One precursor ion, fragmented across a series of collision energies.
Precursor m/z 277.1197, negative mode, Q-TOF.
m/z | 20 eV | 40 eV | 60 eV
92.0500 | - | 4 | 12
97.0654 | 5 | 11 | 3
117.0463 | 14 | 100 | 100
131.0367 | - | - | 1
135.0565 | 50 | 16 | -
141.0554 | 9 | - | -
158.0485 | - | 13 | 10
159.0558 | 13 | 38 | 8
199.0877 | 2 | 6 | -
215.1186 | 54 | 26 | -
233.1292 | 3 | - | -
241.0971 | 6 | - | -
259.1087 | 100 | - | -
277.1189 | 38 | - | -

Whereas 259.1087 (C14H15N2O3-) is the most intense fragment under gentle conditions, 117.0463 (C7H5N2-) prevails under harsh ones.
ADDUCT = [M-H]-
FRAGMENTS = 259.1087 C14H15N2O3-, 215.1186 C13H15N2O-, 159.0558 C9H7N2O-, 158.0485 C9H6N2O-, 135.0565 C7H7N2O-, 117.0463 C7H5N2-, 97.0654 C6H9O-, 92.0500 C6H6N-
FORMULA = C14H18N2O4
SMILES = O=C(N)c1ccccc1NC(=O)CC(C)(C)CC(=O)O
